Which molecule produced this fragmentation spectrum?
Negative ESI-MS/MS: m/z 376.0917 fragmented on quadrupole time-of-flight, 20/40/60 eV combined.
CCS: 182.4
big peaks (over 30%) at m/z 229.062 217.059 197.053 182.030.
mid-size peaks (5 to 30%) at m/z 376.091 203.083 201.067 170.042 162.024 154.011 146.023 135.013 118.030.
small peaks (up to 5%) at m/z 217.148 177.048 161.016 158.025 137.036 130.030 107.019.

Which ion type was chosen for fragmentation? [M-H]-. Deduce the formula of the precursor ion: C18H13F3N3O3-. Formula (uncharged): C18H14F3N3O3. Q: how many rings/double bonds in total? 12. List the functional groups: amide, benzene ring, aryl fluoride. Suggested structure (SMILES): CN(CC(=O)Nc1ccc(F)c(F)c1F)C(=O)Cc1noc2ccccc12. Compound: 2-[2-(1,2-benzoxazol-3-yl)-N-methylacetamido]-N-(2,3,4-trifluorophenyl)acetamide.
